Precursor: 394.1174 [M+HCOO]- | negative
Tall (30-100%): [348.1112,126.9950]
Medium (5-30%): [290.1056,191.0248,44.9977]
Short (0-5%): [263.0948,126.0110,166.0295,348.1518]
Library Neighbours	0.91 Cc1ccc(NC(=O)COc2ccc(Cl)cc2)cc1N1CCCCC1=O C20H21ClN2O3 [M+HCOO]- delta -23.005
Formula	C17H20ClN3O3
Rdbe	9
Groups	amide, benzene ring, pyrazole, aryl chloride
Smiles	O=C(COc1ccc(Cl)cc1)Nc1cnn(CC2CCOCC2)c1
Instrument	Orbitrap ID-X
Collision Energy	merged NCE 15/20/60
